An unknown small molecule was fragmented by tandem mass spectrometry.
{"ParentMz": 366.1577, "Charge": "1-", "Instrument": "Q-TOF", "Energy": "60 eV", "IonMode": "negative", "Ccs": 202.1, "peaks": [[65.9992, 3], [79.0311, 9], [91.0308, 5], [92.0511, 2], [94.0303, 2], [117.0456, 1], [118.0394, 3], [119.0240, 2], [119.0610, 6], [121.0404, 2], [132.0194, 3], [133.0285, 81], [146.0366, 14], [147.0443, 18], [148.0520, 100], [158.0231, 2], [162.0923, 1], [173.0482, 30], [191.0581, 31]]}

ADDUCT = [M-H]-
FORMULA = C19H21N5O3
RDBE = 12
SMILES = C(=O)(NCc1ccc(NC(=O)C(C)C)cc1)c1cnc2c(cnn2C)c1O
